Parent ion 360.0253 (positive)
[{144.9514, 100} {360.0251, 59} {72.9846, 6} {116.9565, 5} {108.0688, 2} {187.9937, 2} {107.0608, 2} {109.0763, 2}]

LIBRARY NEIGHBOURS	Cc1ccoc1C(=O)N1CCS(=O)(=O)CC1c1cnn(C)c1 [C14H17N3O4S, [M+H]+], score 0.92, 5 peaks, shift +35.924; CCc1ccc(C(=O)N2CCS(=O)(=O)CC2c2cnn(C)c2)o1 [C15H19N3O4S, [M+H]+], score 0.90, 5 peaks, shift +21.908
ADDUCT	[M+H]+
FORMULA	C13H14ClN3O3S2
PRECURSOR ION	C13H15ClN3O3S2+
RDBE	8
SMILES	Cn1cc(C2CS(=O)(=O)CCN2C(=O)c2ccc(Cl)s2)cn1
INSTRUMENT	Bruker timsTOF Pro 2
COLLISION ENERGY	20/40/60 eV combined
